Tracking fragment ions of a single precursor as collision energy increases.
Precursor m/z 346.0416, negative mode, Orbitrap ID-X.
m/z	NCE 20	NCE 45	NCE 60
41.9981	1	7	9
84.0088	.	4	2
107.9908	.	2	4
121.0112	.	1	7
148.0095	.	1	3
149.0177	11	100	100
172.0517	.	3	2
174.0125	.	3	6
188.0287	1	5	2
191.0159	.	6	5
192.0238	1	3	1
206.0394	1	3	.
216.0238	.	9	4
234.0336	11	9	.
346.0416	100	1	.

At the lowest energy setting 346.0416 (C16H13ClN3O2S-) is the base peak; at the highest, 149.0177 (C7H5N2S-) is.
Q: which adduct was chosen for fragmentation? [M-H]-
Major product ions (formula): 234.0336 C10H8N3O2S-, 149.0177 C7H5N2S-
Determine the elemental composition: C16H14ClN3O2S
Give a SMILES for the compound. O=C(NCC(O)c1cccc(Cl)c1)c1cn[nH]c1-c1ccsc1
